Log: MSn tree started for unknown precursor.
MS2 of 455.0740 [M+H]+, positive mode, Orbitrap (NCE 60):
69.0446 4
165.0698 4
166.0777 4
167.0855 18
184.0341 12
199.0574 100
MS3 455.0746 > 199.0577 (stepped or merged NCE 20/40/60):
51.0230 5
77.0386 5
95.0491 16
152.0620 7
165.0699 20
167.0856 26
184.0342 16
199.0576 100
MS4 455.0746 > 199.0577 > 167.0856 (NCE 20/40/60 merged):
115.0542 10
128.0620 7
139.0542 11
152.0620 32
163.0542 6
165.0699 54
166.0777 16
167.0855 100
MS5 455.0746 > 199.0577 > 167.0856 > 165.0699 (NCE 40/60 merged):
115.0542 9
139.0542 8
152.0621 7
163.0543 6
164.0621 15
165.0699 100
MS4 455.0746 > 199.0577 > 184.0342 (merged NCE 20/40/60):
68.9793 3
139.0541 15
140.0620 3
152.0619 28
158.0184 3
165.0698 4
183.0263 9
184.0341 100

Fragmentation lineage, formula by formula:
C24H21Cl2N2OS+ -(C11H10Cl2N2O)-> C13H11S+ -(S)-> C13H11+ -(H2)-> C13H9+
C24H21Cl2N2OS+ -(C11H10Cl2N2O)-> C13H11S+ -(CH3)-> C12H8S+
Q: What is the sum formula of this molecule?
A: C24H20Cl2N2OS
Q: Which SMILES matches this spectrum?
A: Clc1ccc(C(Cn2ccnc2)OCc2ccc(Sc3ccccc3)cc2)c(Cl)c1
Q: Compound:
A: Fenticonazole
